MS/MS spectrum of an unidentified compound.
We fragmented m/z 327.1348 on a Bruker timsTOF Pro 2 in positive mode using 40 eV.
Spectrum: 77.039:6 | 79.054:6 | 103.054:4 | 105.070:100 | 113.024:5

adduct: [M+H]+
formula: C18H18N2O4
smiles: Cc1ccc(Cn2cccc(NC(=O)C3CC3C(=O)O)c2=O)cc1
